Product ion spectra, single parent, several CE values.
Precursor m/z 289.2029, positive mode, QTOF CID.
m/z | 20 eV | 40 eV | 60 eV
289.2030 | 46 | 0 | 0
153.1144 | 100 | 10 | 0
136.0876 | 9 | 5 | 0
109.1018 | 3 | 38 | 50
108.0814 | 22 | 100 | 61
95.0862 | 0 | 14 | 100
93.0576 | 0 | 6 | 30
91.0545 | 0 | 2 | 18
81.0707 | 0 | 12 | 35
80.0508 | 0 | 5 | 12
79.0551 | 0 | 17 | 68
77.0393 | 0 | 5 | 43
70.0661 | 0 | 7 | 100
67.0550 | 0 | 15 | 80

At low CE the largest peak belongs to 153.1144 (C7H13N4+); by high CE, 70.0661 (C4H8N+) is largest.
Q: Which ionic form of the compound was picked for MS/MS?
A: [M+H]+
Q: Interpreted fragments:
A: 153.1144 C7H13N4+, 109.1018 C8H13+, 108.0814 C7H10N+, 95.0862 C7H11+, 93.0576 C6H7N+, 91.0545 C7H7+, 81.0707 C6H9+, 80.0508 C5H6N+
Q: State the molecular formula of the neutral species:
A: C16H24N4O
Q: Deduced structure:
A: O=C(CC1CC2CCC1C2)NCc1cn(C2CCC2)nn1
